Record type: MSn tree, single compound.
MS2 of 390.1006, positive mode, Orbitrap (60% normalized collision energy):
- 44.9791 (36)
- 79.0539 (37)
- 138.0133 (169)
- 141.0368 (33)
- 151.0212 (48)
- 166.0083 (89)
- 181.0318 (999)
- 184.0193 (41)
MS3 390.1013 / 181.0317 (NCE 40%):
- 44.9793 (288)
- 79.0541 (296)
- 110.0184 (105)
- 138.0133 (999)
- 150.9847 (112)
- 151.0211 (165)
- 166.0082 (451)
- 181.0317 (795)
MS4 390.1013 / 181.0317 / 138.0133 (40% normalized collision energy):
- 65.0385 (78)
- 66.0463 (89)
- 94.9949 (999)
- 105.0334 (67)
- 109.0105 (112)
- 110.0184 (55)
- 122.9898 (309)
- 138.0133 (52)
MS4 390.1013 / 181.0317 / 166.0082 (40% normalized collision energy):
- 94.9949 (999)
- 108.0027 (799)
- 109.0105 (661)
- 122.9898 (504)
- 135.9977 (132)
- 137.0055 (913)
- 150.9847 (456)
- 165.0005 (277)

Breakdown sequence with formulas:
C19H20NO6S+, minus C10H11NO4 gives C9H9O2S+, minus C2H3O gives C7H6OS+
C19H20NO6S+, minus C10H11NO4 gives C9H9O2S+, minus CH3 gives C8H6O2S+
Q: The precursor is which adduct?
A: [M+H]+
Q: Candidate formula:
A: C19H19NO6S
Q: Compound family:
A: Benzenoids > Benzene and substituted derivatives > Anilides
Q: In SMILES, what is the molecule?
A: COC(=O)c1ccc(C(=O)OC)c(NC(=O)c2ccc(SC)cc2OC)c1
